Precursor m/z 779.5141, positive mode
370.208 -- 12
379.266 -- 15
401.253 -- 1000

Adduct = [2M+Na]+
Formula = C20H34N4O3
Instrument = Bruker timsTOF Pro 2
Collision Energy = stepped 20/40/60 eV
Ccs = 280.6
